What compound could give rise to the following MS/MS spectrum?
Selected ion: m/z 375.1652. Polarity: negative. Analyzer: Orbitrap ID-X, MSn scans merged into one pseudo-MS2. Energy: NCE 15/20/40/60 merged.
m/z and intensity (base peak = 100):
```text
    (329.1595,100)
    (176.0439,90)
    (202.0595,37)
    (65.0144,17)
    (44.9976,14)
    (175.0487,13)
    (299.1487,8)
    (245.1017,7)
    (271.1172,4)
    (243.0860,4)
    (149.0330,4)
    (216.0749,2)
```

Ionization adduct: [M+HCOO]-. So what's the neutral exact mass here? 330.1667. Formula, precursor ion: C16H22F3N4O3-. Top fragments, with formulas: 329.1595 C15H20F3N4O-, 202.0595 C8H7F3N3-, 176.0439 C6H5F3N3-. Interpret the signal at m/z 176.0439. C6H5F3N3-. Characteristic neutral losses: CH2O2 (formic acid from the adduct) to 329.1595. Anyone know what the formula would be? C15H21F3N4O. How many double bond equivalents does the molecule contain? 6. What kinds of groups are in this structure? tertiary amine, pyrrolidine, pyrimidine, trifluoromethyl. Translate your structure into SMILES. Cc1nc(NC2CCN(C3CCOCC3)C2)cc(C(F)(F)F)n1.
